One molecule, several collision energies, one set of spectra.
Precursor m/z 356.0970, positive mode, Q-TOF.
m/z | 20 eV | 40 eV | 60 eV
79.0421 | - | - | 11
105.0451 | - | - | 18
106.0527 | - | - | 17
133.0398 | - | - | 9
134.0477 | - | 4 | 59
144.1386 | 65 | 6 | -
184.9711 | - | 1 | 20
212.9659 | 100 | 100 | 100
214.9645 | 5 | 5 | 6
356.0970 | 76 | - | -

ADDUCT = [M+H]+
FRAGMENTS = 212.9659 C7H6BrN2O+; 184.9711 C6H6BrN2+; 144.1386 C8H18NO+; 134.0477 C7H6N2O+; 106.0527 C6H6N2+; 105.0451 C6H5N2+; 79.0421 C5H5N+
FORMULA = C15H22BrN3O2
SMILES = Cc1ncc(Br)cc1NC(=O)N1CCCC(CCO)CC1
